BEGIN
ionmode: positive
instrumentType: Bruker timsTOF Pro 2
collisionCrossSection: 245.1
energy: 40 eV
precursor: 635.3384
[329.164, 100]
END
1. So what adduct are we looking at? [2M+Na]+
2. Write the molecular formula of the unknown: C17H23FN2O2
3. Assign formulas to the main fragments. 329.164 C17H23FN2NaO2+
